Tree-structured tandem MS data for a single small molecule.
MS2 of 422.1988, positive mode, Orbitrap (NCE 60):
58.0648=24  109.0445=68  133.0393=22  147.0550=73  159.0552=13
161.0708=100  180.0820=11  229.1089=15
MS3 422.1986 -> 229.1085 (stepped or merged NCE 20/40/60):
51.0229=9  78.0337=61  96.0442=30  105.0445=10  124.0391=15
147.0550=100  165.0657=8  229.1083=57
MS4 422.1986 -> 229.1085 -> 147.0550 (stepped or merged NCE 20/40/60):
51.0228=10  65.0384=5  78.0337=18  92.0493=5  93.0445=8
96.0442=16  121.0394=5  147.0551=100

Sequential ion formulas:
C23H25FN5O2+ -(C11H12FNO)-> C12H13N4O+
{"adduct": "[M+H]+", "formula": "C23H24FN5O2", "name": "1-{4-[3-(3-CYCLOPROPYL-1,2,4-OXADIAZOL-5-YL)PYRIDIN-2-YL]-1,4-DIAZEPAN-1-YL}-2-(4-FLUOROPHENYL)ETHAN-1-ONE", "smiles": "O=C(Cc1ccc(F)cc1)N1CCCN(c2ncccc2-c2nc(C3CC3)no2)CC1"}
